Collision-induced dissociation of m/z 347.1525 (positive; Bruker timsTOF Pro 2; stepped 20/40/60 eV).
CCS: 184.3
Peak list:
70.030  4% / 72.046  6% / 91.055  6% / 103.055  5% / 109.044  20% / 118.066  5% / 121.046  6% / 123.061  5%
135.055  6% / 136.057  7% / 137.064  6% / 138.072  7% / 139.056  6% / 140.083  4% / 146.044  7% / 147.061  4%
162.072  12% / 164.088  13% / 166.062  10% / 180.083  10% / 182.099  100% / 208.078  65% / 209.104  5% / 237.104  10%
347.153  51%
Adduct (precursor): [M+H]+. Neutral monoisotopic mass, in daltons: 346.1441. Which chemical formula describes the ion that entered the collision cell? C17H20FN4O3+. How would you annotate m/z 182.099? C10H13FNO+. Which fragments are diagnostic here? 109.044 = fluorobenzyl. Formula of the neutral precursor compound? C17H19FN4O3. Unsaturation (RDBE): 10. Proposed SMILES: O=C(NCc1nc(C2CC2)no1)N1CCOC(c2ccccc2F)C1.
